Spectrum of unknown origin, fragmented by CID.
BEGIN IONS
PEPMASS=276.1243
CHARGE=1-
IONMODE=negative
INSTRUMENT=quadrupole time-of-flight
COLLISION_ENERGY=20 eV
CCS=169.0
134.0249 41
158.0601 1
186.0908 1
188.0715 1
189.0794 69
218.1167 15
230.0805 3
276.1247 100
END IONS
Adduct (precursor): [M-H]-. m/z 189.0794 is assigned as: C11H11NO2-. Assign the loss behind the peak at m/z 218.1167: C2H2O2. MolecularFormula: C15H19NO4. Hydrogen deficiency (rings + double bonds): 7. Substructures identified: ester, amide, benzene ring. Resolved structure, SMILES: CCOC(=O)COc1cccc(NC(=O)C2CCC2)c1.
